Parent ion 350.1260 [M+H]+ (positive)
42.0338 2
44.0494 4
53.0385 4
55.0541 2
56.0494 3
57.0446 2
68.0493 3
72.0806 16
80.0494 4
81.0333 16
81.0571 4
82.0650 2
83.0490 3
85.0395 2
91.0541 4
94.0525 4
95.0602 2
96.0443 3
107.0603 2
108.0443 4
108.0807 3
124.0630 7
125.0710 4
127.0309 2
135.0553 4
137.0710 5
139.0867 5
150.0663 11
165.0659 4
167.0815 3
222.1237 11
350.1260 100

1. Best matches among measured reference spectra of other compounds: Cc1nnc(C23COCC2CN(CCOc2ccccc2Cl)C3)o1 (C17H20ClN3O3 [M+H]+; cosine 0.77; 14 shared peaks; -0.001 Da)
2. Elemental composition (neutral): C17H20ClN3O3
3. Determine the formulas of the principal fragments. 222.1237 C11H16N3O2+, 81.0333 C5H5O+, 72.0806 C4H10N+
4. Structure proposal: n1nc(C23COCC2CN(CCOc2ccc(Cl)cc2)C3)oc1C
5. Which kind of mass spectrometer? Orbitrap ID-X, MSn scans merged into one pseudo-MS2
6. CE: stepped or merged NCE 15/20/40/45/60
